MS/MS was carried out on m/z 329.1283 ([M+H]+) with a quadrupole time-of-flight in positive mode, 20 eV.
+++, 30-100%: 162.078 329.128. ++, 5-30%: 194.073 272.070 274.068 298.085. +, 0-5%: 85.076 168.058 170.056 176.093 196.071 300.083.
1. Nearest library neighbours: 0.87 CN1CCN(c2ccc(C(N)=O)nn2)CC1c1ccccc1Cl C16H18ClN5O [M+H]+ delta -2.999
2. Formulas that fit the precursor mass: C16H17ClN6 (+2.1 ppm), C20H21ClO2 (-6.0 ppm), C19H15F3N2 (+7.0 ppm), C10H22Cl2N6O2 (+8.8 ppm); 59 CHNOPSFCl formulas within 10 ppm
3. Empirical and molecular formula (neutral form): C16H17ClN6
4. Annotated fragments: 298.085 C15H13ClN5+, 272.070 C13H11ClN5+, 194.073 C11H13ClN+, 168.058 C9H11ClN+, 162.078 C7H8N5+
5. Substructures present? tertiary amine; benzene ring; piperazine; aryl chloride
6. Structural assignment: n12ccnc(N3CCN(C)C(c4ccccc4Cl)C3)c1nnc2
7. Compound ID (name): 2-(2-chlorophenyl)-1-methyl-4-{[1,2,4]triazolo[4,3-a]pyrazin-8-yl}piperazine
